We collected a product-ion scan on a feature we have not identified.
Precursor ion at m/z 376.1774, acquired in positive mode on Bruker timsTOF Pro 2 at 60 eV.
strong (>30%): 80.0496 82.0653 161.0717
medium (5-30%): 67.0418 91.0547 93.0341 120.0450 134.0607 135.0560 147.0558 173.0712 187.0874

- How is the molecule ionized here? [M+H]+
- What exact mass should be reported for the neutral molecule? 375.1695
- Which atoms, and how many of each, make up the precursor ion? C21H22N5O2+
- Major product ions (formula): 187.0874 C11H11N2O+, 173.0712 C10H9N2O+, 161.0717 C9H9N2O+, 147.0558 C8H7N2O+, 135.0560 C7H7N2O+, 91.0547 C7H7+, 82.0653 C5H8N+, 80.0496 C5H6N+
- formula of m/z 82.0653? C5H8N+
- Neutral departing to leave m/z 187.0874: C10H11N3O
- Which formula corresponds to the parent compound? C21H21N5O2
- Number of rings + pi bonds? 14
- Can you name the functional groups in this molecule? tertiary amine; aniline nitrogen; benzene ring; piperazine
- Structure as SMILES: Cc1ccc(-c2noc(CN3CCN(c4nc5ccccc5o4)CC3)n2)cc1
